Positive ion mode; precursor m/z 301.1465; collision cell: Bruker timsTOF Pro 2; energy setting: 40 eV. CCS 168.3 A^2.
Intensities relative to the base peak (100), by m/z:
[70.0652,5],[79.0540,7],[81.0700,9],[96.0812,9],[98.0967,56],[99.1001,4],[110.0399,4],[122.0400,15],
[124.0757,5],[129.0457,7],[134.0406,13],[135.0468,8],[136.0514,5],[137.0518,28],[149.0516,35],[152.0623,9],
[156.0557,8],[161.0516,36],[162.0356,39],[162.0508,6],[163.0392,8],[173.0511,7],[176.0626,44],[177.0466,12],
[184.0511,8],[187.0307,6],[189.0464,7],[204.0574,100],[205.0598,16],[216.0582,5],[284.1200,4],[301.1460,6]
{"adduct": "[M+H]+", "neutral_mass": "300.1386", "fragments": "204.0574 C10H7FN3O+; 176.0626 C9H7FN3+; 98.0967 C6H12N+", "formula": "C16H17FN4O", "smiles": "Nc1c(C(=O)N2CCCC3CC32)cnn1-c1ccccc1F"}
